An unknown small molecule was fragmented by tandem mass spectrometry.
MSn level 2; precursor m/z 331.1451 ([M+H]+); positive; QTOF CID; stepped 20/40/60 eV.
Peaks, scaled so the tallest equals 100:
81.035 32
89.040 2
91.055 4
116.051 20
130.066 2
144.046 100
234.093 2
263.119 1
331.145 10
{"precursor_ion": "C21H19N2O2+", "diagnostic_ions": "91.055 = benzyl/tropylium", "formula": "C21H18N2O2", "groups": "amide, benzene ring, indole, furan", "smiles": "O=C(c1ccc2cc[nH]c2c1)N(Cc1ccccc1)Cc1ccco1"}
